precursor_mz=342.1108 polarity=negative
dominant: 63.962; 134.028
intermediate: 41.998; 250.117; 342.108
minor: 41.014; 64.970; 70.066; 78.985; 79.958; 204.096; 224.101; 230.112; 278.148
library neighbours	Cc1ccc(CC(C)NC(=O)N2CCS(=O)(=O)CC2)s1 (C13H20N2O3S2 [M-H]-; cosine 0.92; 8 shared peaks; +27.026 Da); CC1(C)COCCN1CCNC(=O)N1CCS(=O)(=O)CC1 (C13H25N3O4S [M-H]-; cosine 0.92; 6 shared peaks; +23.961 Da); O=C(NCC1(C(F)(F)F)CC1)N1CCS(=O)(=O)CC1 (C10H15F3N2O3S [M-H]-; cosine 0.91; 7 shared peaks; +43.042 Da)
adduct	[M-H]-
formula	C12H20F3N3O3S
diagnostic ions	41.998 = cyanate
groups	sulfone, tertiary amine, urea, pyrrolidine, trifluoromethyl
smiles	O=C(NCC1CCN(CC(F)(F)F)C1)N1CCS(=O)(=O)CC1
instrument	Orbitrap ID-X
collision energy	stepped or merged NCE 20/30/60
